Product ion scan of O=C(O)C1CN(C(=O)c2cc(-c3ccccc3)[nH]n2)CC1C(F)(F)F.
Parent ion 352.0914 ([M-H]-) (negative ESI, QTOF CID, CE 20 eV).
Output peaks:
dominant, > 30 % | 186.068,268.089,352.091
intermediate, 5–30 % | 248.083,288.095,292.072,308.101,332.085
Collision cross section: 176.7
